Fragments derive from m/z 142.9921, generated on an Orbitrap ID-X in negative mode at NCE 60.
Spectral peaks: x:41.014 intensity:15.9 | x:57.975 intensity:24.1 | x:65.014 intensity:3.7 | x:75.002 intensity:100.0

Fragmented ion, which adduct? [M-H]-
Which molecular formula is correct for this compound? C4H4N2O2S
Identify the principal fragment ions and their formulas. 75.002 CH3N2S-; 57.975 CNS-; 41.014 CHN2-
What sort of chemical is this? Diazines
Any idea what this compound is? 2-THIOBARBITURIC ACID
Output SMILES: O=C1CC(=O)NC(S)=N1
